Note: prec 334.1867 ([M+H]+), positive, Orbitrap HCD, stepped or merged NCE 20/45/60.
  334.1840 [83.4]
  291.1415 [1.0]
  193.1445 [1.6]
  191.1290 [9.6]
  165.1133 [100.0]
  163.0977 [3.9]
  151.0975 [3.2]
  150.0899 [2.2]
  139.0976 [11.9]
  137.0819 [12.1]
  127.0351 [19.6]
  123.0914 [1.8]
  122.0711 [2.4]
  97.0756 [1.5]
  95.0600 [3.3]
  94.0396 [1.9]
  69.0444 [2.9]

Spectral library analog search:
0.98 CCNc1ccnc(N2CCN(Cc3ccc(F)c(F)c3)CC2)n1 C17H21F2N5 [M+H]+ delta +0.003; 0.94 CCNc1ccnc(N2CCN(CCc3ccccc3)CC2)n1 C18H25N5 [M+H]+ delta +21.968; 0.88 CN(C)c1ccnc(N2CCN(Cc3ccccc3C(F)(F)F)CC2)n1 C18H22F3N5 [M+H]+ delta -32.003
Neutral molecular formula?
C16H23N5O3
What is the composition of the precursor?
C16H24N5O3+
Determine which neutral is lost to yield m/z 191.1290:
C6H9NO3
